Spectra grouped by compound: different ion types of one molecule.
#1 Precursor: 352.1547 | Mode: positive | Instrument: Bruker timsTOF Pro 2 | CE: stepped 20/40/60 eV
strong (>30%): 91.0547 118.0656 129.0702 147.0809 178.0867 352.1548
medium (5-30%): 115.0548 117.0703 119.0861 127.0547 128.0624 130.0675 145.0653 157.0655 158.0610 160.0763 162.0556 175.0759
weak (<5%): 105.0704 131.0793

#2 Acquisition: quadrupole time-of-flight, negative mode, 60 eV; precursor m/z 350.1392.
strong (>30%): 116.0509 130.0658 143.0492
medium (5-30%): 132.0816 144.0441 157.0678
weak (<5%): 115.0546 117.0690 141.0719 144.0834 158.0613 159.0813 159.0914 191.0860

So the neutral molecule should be 351.1474 from 352.1547 as [M+H]+, 351.1465 from 350.1392 as [M-H]-.
1. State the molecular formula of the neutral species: C21H21NO4
2. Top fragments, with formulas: from the [M-H]- precursor, 144.0441 C9H6NO-, 143.0492 C10H7O-, 132.0816 C9H10N-, 130.0658 C9H8N-, 116.0509 C8H6N-
3. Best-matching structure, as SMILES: O=C(O)CC1CN(C(=O)C2COCC2c2ccccc2)c2ccccc21
